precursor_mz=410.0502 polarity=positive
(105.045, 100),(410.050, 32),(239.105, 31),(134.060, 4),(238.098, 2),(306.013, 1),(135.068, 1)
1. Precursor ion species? [M+H]+
2. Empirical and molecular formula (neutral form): C20H16BrN3O2
3. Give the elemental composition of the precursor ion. C20H17BrN3O2+
4. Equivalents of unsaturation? 14
5. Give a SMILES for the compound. O=C(NN=Cc1ccncc1)c1ccc(COc2ccccc2Br)cc1
6. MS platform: Orbitrap ID-X
7. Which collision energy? 20% (normalized)
